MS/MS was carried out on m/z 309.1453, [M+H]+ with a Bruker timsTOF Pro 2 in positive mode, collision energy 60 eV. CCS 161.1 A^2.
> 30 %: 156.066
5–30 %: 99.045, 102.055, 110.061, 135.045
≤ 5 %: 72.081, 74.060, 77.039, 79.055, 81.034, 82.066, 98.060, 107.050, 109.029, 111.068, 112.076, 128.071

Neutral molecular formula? C15H20N2O5. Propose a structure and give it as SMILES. CN(C)CCN(CC(=O)O)C(=O)C1COc2ccccc2O1.
